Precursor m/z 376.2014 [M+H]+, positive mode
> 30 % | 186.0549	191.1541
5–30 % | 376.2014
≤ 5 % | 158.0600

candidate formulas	C20H29ClF3N (+0.2 ppm), C13H23F2N9O2 (-0.4 ppm), C23H25N3O2 (-1.5 ppm), C16H30F4NO2P (-2.4 ppm), C15H32ClF2N3OS (+4.9 ppm); 28 CHNOPSFCl formulas within 5 ppm
formula	C23H25N3O2
smiles	O=C(Cc1cc2ccccc2[nH]c1=O)N1CCN(CCc2ccccc2)CC1
instrument	Orbitrap ID-X
collision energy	NCE 20%
